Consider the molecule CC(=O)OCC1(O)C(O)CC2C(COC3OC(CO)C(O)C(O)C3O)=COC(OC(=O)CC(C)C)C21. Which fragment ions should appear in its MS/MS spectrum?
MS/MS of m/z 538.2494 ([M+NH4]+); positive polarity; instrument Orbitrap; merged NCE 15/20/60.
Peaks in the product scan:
95.0490=0.41 | 105.0697=0.36 | 133.0648=0.16 | 151.0754=0.06 | 161.0598=0.18 | 179.0705=0.68 | 239.0916=1.00 | 256.1180=0.08
